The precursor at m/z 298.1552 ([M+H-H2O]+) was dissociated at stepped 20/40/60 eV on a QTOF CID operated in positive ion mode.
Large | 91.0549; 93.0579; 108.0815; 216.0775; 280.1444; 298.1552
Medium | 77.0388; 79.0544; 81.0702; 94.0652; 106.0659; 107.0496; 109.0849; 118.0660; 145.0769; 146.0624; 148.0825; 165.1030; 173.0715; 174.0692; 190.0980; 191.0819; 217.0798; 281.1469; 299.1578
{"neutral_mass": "315.1583", "precursor_ion": "C17H20N3O2+", "fragments": "280.1444 C17H18N3O+; 108.0815 C7H10N+; 91.0549 C7H7+", "neutral_losses": "H2O (water) to 280.1444", "diagnostic_ions": "77.0388 = phenyl", "formula": "C17H21N3O3", "rdbe": "9", "groups": "amide; alcohol; benzene ring", "smiles": "Cc1ccc(NC(=O)Cc2noc(CC3(O)CCCC3)n2)cc1"}
